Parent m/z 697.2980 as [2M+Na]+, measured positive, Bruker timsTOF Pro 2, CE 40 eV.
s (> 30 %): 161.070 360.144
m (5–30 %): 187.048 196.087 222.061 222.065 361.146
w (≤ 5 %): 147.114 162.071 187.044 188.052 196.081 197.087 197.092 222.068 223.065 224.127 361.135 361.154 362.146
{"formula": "C18H19N5O2", "fragments": "360.144 C18H19N5NaO2+; 187.048 C8H8N2NaO2+", "smiles": "Cc1ccn(C)c(=O)c1NC(=O)Nc1ccn(Cc2ccccc2)n1"}
